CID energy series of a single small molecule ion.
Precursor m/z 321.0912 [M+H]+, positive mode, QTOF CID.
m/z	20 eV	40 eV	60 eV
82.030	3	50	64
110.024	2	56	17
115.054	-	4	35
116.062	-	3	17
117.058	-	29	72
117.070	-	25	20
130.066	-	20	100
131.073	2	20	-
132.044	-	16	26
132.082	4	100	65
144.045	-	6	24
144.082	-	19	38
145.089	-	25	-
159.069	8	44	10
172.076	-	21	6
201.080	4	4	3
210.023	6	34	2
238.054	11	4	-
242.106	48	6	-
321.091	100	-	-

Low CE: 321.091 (C15H17N2O4S+) most intense. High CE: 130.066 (C9H8N+) most intense.
1. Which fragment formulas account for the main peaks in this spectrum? 242.106 C14H14N2O2+; 238.054 C11H12NO3S+; 210.023 C9H8NO3S+; 159.069 C10H9NO+; 144.082 C10H10N+; 132.082 C9H10N+; 131.073 C9H9N+; 130.066 C9H8N+
2. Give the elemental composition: C15H16N2O4S
3. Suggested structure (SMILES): Cc1cc(C(=O)N2CCCc3cc(S(C)(=O)=O)ccc32)on1
4. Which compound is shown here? 6-methanesulfonyl-1-(3-methyl-1,2-oxazole-5-carbonyl)-1,2,3,4-tetrahydroquinoline
